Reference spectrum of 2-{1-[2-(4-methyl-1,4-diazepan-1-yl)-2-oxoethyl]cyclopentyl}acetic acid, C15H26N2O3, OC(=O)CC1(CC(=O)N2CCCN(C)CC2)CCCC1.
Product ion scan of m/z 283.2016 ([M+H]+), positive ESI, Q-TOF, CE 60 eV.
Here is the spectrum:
m/z, Height
67.0549, 13.8
77.0390, 15.1
79.0548, 48.8
81.0704, 100.0
87.0923, 12.7
95.0860, 35.2
109.0653, 17.4
115.1234, 14.0
CCS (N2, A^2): 164.3
